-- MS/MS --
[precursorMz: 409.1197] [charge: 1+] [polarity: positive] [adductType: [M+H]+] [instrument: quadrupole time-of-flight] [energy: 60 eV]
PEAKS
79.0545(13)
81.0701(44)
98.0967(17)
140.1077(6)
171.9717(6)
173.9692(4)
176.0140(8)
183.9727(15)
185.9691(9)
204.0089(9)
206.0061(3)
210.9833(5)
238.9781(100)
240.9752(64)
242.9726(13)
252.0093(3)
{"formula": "C19H22Cl2N4O2", "smiles": "CC(=O)NC1CCC(N(C)C(=O)c2cn(-c3ccc(Cl)c(Cl)c3)cn2)CC1"}
